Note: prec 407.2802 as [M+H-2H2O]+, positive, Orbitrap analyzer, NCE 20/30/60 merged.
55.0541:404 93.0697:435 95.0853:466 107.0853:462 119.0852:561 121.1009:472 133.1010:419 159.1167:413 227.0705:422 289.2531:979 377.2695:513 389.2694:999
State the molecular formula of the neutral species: C24H42O7
Structure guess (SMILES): CC(CCOC(=O)CCC(=O)O)CCC1(C)C(C)CCC2(C)C1CC(O)C(O)C2(C)O
